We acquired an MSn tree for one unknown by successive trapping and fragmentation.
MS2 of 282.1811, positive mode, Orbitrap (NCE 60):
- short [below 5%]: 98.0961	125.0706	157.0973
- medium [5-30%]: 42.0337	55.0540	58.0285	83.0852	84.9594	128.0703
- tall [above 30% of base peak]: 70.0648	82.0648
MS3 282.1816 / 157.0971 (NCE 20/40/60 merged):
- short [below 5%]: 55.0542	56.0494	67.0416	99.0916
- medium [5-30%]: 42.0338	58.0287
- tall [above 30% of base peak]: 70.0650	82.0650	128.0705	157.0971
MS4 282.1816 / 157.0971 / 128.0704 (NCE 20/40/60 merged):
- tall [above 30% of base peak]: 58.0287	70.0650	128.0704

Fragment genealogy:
C14H24N3O3+, minus C7H11NO gives C7H13N2O2+, minus CH3N gives C6H10NO2+
What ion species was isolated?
[M+H]+
Identify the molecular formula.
C14H23N3O3
Proposed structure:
O=C1COC2(CCN(C(=O)NC3CCCCC3)CC2)N1
Title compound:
N-cyclohexyl-3-oxo-1-oxa-4,8-diazaspiro[4.5]decane-8-carboxamide
